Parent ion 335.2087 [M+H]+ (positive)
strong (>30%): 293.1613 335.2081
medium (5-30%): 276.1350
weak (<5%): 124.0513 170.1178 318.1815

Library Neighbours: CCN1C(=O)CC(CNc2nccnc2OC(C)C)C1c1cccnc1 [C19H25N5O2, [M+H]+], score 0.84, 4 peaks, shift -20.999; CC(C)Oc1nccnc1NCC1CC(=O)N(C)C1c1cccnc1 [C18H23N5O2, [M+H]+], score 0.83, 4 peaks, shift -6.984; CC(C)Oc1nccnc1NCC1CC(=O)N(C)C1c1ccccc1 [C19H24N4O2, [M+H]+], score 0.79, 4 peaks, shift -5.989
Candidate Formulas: C17H26N4O3 (+2.8 ppm), C16H30O7 (+6.8 ppm), C10H23FN10O2 (+7.4 ppm), C14H27F5N2O (-8.8 ppm); 19 CHNOPSFCl formulas within 10 ppm
Formula: C17H26N4O3
Precursor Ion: C17H27N4O3+
Fragments: 293.1613 C14H21N4O3+; 276.1350 C14H18N3O3+
Neutral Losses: C3H6 (propene) to 293.1613
Smiles: CC(C)Oc1nccnc1N1CCC(C2OCCC2C(N)=O)CC1
Name: (2R,3S)-2-{1-[3-(propan-2-yloxy)pyrazin-2-yl]piperidin-4-yl}oxolane-3-carboxamide
Instrument: Bruker timsTOF Pro 2
Collision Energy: 20 eV
Ccs: 177.5
